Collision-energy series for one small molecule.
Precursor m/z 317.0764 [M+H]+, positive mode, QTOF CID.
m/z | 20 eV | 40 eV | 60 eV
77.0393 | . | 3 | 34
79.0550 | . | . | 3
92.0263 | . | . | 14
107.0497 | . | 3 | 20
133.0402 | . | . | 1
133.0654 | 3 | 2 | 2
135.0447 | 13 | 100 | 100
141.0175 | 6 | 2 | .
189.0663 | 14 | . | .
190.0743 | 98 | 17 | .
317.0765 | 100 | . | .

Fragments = 190.0743 C10H10N2O2+; 189.0663 C10H9N2O2+; 107.0497 C7H7O+
Formula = C16H13FN2O2S
Smiles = COc1ccc(-c2nnc(CSc3ccc(F)cc3)o2)cc1
